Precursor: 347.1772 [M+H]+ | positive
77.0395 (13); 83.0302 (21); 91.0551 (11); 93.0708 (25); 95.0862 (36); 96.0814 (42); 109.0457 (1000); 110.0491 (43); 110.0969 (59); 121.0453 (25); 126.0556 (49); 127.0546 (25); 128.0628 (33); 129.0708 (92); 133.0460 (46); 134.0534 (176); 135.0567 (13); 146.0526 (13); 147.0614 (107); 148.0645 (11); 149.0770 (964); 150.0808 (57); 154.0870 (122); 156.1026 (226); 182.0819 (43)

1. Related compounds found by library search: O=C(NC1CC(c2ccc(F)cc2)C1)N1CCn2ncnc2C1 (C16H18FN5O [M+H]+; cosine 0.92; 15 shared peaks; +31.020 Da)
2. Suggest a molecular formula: C19H23FN2O3
3. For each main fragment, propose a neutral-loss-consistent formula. 156.1026 C8H14NO2+; 149.0770 C10H10F+; 147.0614 C10H8F+; 134.0534 C9H7F+; 109.0457 C7H6F+
4. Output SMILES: O=C(NC1CCCc2cc(F)ccc21)N1CCC2(CCOC2=O)CC1
5. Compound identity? N-(6-fluoro-1,2,3,4-tetrahydronaphthalen-1-yl)-1-oxo-2-oxa-8-azaspiro[4.5]decane-8-carboxamide
6. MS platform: Bruker timsTOF Pro 2
7. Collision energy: 60 eV
8. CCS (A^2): 180.2
